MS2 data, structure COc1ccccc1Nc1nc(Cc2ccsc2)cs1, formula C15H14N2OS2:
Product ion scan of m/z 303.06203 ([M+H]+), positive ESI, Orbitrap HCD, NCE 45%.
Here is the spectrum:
97.01041	767	C5H5S+
100.02129	148	C4H6NS+
107.04892	220	C7H7O+
120.04429	62	C7H6NO+
137.02913	81
170.00920	132
186.07869	133
188.04025	103	C10H8N2S+
204.03522	820	C10H8N2OS+
219.05881	999	C11H11N2OS+
255.05875	93
303.06235	154	C15H15N2OS2+
